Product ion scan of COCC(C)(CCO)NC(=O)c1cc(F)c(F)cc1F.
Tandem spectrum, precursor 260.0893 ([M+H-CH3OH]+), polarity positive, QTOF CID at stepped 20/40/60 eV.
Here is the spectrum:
S [30-100%]	85.065 [C5H9O+], 131.011 [C6H2F3+], 159.006 [C7H2F3O+], 176.032 [C7H5F3NO+], 260.090 [C12H13F3NO2+]
M [5-30%]	81.014, 158.023
W [0-5%]	88.019, 138.016
Collision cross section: 148.2
